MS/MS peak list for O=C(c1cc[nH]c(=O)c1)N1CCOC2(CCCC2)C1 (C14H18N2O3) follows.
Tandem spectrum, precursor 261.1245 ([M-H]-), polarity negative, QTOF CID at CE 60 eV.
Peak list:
93.023 : 2.6 | 94.030 : 100.0 | 106.031 : 10.3 | 107.038 : 10.3 | 134.027 : 5.8
CCS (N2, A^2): 166.7
